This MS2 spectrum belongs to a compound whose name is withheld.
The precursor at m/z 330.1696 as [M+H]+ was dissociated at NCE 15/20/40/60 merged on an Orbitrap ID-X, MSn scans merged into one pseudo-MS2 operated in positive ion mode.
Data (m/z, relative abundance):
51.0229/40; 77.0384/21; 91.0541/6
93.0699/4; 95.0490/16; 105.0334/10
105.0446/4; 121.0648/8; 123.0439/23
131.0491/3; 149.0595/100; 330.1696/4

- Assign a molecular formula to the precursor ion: C19H24NO4+
- Loss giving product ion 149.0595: C10H15NO2
- Which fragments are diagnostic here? 121.0648 = methoxybenzyl, 91.0541 = benzyl/tropylium, 77.0384 = phenyl
- Proposed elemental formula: C19H23NO4
- IHD? 9
- Identify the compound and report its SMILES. COc1ccc(CCNCc2ccc3c(c2)OCCO3)cc1OC
